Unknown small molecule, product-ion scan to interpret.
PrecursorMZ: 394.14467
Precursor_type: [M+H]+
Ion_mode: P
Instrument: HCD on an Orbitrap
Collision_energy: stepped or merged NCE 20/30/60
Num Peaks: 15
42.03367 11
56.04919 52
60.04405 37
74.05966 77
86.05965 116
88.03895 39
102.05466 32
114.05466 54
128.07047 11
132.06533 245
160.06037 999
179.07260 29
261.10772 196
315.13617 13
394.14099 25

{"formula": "C14H23N3O10", "groups": "carboxylic acid, tertiary amine", "smiles": "C(=O)(O)CN(CCN(CC(=O)O)CC(=O)O)CCN(CC(=O)O)CC(=O)O", "name": "Pentetic acid"}
